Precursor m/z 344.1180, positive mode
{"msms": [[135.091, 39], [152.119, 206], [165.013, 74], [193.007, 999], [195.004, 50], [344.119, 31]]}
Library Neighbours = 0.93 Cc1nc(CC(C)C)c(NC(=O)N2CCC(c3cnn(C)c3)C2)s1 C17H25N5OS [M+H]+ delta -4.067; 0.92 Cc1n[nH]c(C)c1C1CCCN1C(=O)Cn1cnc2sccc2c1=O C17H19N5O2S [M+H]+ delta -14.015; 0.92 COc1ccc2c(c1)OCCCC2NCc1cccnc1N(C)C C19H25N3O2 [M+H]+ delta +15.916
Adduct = [M+H]+
Candidate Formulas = C12H20ClF2N3O4 (-0.9 ppm), C16H17N5O2S (+1.2 ppm), C12H25NO6S2 (-4.7 ppm), C9H19F5N3O3P (+6.7 ppm); 69 CHNOPSFCl formulas within 10 ppm
Formula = C16H17N5O2S
Rdbe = 11
Groups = amide, pyrrolidine, thiophene, pyrazole, pyrimidine
Smiles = c1cc2c(=O)n(CC(=O)N3CCCC3c3cnn(C)c3)cnc2s1
Instrument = Bruker timsTOF Pro 2
Collision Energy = 20 eV
Ccs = 175.3
